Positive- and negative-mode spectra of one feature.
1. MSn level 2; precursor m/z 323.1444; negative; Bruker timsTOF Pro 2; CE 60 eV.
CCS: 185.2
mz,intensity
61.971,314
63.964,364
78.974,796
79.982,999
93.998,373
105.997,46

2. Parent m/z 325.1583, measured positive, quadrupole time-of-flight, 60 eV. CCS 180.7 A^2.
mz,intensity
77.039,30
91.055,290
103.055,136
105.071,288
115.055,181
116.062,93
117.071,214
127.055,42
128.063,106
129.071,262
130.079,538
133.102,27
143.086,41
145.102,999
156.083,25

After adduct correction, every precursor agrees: 324.1517 from 323.1444 as [M-H]-, 324.1510 from 325.1583 as [M+H]+.
Neutral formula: C16H24N2O3S
Peak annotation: from the [M-H]- precursor, 93.998 CH4NO2S-; 79.982 H2NO2S-; 78.974 HNO2S-; 63.964 O2S-; 61.971 NOS-
Give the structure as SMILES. CC(C)c1ccc(C2(C(=O)NCCS(N)(=O)=O)CCC2)cc1
